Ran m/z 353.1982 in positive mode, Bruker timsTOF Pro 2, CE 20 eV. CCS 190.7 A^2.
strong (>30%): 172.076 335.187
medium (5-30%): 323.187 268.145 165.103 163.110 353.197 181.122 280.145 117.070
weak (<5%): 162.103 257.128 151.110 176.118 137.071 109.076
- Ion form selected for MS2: [M+H]+
- m/z 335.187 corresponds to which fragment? C20H23N4O+
- Neutral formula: C20H24N4O2
- Calculate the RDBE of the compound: 11
- Groups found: secondary amine; benzene ring; pyrazole
- Structure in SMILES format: Cc1ccc(-c2cnc(CNC3CCOC3c3cnn(C)c3C)o2)cc1
- Compound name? (2R,3S)-2-(1,5-dimethyl-1H-pyrazol-4-yl)-N-{[5-(4-methylphenyl)-1,3-oxazol-2-yl]methyl}oxolan-3-amine
